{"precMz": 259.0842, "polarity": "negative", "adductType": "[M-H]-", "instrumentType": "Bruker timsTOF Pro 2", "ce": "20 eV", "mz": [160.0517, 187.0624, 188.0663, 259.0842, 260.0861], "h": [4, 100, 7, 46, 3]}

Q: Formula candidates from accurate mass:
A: C7H15F3N4OS (-1.5 ppm), C12H12N4O3 (+2.1 ppm), C9H16ClF3N2O (+4.4 ppm); 23 CHNOPSFCl formulas within 10 ppm
Q: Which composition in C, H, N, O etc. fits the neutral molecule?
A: C12H12N4O3
Q: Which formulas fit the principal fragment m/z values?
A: 187.0624 C9H7N4O-
Q: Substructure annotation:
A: carboxylic acid; amide; pyridine; pyrazole
Q: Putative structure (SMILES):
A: O=C(O)CCNC(=O)c1cc(-n2cccn2)ccn1
